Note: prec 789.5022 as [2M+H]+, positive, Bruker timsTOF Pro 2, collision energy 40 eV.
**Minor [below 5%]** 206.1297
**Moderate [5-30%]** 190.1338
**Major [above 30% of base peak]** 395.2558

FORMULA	C22H30N6O
FRAGMENTS	395.2558 C22H31N6O+; 206.1297 C11H16N3O+; 190.1338 C11H16N3+
SMILES	Cn1cc(NC(=O)N2C3C=C(c4ccnn4C)CC2CC3)c(C2CCCCC2)n1
